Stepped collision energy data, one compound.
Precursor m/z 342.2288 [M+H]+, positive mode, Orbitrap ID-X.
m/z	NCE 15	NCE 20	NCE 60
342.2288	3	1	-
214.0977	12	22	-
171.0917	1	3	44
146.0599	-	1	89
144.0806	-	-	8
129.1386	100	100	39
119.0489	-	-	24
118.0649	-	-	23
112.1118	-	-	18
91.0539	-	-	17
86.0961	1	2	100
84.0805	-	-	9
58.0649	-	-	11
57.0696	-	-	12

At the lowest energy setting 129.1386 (C7H17N2+) is the base peak; at the highest, 86.0961 (C5H12N+) is.
Assign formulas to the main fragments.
214.0977 C12H12N3O+; 171.0917 C11H11N2+; 146.0599 C9H8NO+; 129.1386 C7H17N2+; 119.0489 C8H7O+; 118.0649 C8H8N+; 112.1118 C7H14N+; 91.0539 C7H7+
Molecular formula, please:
C19H27N5O
Structure, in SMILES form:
CC1(C)CN(C(=O)NCc2ccccc2Cn2cccn2)CCCN1
